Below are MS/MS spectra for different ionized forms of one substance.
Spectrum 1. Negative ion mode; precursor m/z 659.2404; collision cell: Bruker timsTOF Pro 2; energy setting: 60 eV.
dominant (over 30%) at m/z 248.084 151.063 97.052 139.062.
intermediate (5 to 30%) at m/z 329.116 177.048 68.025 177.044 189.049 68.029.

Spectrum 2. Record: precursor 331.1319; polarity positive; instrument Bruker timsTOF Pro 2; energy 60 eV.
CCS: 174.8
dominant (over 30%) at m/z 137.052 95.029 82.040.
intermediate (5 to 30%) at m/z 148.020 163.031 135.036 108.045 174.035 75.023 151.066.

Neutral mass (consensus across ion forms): 330.1238 from 659.2404 as [2M-H]-, 330.1246 from 331.1319 as [M+H]+
formula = C15H15FN6O2
fragments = from the [M+H]+ precursor, 163.031 C8H4FN2O+; 148.020 C8H3FNO+; 137.052 C7H6FN2+; 95.029 C6H4F+; 82.040 C3H4N3+
smiles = O=C(CCCc1nc(-c2ccc(F)cc2)no1)NCc1c[nH]nn1
